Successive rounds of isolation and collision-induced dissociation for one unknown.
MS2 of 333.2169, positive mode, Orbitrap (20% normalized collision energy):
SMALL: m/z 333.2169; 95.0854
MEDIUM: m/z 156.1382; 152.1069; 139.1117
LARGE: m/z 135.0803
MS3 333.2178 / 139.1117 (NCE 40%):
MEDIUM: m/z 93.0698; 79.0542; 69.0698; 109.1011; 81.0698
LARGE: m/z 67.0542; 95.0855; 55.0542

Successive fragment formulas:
C19H29N2O3+, minus C10H14N2O2 gives C9H15O+
{"adduct": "[M+H]+", "formula": "C19H28N2O3", "smiles": "COc1cc(CNC(=O)NC2CCCC23CCOCC3)ccc1C"}
